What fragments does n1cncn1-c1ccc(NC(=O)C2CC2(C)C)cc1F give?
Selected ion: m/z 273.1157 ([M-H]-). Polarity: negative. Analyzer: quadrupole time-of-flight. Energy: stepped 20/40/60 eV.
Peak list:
- strong [over 30%]: 273.1163 [C14H14FN4O-], 177.0583 [C8H6FN4-], 135.0368
- medium [5 to 30%]: 115.0309, 157.0524 [C8H5N4-]
- weak [up to 5%]: 88.0198 [C6H2N-]
